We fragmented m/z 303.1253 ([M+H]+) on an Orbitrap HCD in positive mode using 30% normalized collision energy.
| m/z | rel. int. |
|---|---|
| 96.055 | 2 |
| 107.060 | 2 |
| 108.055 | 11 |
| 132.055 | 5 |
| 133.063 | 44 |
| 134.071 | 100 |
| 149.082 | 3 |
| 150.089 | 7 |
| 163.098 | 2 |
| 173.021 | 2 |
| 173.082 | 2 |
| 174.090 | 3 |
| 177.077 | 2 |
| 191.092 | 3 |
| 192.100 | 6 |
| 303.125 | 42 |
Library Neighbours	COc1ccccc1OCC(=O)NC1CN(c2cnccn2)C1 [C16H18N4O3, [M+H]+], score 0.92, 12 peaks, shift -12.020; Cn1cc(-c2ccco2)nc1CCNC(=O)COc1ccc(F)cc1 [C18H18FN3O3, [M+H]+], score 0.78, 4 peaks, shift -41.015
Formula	C15H15FN4O2
Precursor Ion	C15H16FN4O2+
Fragments	192.100 C9H12N4O+, 150.089 C7H10N4+, 134.071 C7H8N3+, 133.063 C7H7N3+, 108.055 C5H6N3+
Smiles	O=C(COc1ccc(F)cc1)NC1CN(c2cnccn2)C1
